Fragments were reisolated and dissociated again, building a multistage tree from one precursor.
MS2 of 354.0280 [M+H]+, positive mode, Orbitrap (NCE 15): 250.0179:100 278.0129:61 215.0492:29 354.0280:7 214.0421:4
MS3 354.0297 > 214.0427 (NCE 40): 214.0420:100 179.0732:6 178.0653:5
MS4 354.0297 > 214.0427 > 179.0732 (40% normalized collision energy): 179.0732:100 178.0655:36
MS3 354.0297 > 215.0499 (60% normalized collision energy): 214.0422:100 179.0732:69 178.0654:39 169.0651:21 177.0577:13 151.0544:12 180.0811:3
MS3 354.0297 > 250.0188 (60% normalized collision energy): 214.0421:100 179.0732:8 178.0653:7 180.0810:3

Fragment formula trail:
C16H14Cl2NO4+ -(C3H5ClO4)-> C13H9ClN+ -(Cl)-> C13H9N+
C16H14Cl2NO4+ -(C3H4O4)-> C13H10Cl2N+
Q: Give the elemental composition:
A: C16H13Cl2NO4
Q: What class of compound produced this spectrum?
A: Benzene and substituted derivatives / Halobenzenes
Q: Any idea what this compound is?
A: Aceclofenac
Q: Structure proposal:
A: O=C(O)COC(=O)Cc1ccccc1Nc1c(Cl)cccc1Cl
